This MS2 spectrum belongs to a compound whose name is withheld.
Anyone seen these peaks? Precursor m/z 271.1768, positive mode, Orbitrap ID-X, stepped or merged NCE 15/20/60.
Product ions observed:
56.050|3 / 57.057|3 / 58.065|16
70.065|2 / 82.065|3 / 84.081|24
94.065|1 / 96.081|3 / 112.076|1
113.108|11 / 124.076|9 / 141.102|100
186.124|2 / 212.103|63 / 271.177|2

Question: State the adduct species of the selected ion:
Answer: [M+H]+
Question: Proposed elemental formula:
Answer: C12H22N4O3
Question: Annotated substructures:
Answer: amide, lactam, imide, tertiary amine, urea
Question: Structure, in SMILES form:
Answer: CC(C)NC(=O)NC(=O)C(C)N(C)C1CCNC1=O
Question: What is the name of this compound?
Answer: 1-{2-[methyl(2-oxopyrrolidin-3-yl)amino]propanoyl}-3-(propan-2-yl)urea
